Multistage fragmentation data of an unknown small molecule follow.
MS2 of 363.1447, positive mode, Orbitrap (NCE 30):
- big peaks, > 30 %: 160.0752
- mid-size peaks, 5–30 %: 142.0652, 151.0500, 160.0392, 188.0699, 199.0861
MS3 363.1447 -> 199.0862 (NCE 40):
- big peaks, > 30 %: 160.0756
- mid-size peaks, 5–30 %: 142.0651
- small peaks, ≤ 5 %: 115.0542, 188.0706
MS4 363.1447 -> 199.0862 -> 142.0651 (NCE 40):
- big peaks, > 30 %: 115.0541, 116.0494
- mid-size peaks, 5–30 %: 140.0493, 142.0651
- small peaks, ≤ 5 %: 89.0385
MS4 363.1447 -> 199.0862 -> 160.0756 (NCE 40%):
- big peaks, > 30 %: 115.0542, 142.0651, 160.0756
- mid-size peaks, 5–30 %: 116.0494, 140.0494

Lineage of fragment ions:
C20H19N4O3+ -(C8H8N2O2)-> C12H11N2O+ -(C2H3NO)-> C10H8N+
C20H19N4O3+ -(C8H8N2O2)-> C12H11N2O+ -(C2HN)-> C10H10NO+
PRECURSOR_TYPE: [M+H]+. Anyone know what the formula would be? C20H18N4O3. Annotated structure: Cc1cc2ccccc2nc1C(=O)N1CC2CC1C2c1ocnc1C(N)=O.
